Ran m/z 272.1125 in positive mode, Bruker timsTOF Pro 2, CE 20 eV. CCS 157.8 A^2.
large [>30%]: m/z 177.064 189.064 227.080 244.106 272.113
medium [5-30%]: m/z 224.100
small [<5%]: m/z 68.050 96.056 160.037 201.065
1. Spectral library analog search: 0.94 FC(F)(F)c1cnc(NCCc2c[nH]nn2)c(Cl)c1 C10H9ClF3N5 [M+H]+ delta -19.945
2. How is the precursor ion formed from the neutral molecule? [M+H]+
3. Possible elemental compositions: C10H19F2NO3S (-0.5 ppm), C11H12F3N5 (+2.7 ppm), C10H16F3NO4 (+7.7 ppm); 20 CHNOPSFCl formulas within 10 ppm
4. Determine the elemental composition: C11H12F3N5
5. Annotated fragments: 189.064 C8H8F3N2+; 177.064 C7H8F3N2+; 96.056 C4H6N3+
6. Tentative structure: Cc1cc(C(F)(F)F)cnc1NCCc1c[nH]nn1
